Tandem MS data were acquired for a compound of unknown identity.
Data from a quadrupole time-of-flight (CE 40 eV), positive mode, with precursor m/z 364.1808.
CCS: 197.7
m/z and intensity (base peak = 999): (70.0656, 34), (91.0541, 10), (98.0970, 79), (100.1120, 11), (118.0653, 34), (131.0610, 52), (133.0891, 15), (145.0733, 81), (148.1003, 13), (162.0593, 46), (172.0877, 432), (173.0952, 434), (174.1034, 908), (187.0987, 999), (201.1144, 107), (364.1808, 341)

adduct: [M+H]+
fragments: 201.1144 C11H13N4+; 187.0987 C10H11N4+; 174.1034 C10H12N3+; 172.0877 C10H10N3+; 98.0970 C6H12N+
formula: C17H25N5O2S
smiles: CC(c1ccc(-n2cncn2)cc1)N(C)S(=O)(=O)N1CCCCCC1
